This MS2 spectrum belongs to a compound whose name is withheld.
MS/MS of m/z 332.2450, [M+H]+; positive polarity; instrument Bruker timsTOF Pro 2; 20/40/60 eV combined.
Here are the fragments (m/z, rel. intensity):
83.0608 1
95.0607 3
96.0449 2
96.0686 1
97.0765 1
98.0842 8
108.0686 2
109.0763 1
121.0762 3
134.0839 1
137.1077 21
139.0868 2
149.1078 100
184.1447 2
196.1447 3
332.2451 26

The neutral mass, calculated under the [M+H]+ assumption, is 332.2450 - 1.0073 = 331.2377 Da.
Within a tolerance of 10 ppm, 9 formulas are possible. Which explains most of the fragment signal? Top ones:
C18H29N5O +1.5 ppm, 100%
C15H30FN5O2 -1.9 ppm, 32%
C16H34N3O2P -3.4 ppm, 31%
C15H33N5OS -8.6 ppm, 31%
With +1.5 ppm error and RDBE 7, C18H29N5O fits the fragments better than the alternatives.
Top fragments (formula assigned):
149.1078 C9H13N2+, loss of C9H17N3O
137.1077 C8H13N2+, loss of C10H17N3O
121.0762 C7H9N2+, loss of C11H21N3O
98.0842 C5H10N2+, loss of C13H20N3O
We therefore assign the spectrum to O=C1C(N2CCN(Cc3c(C)nc4n3CCCC4)CC2)CCN1C, a compound of formula C18H29N5O.
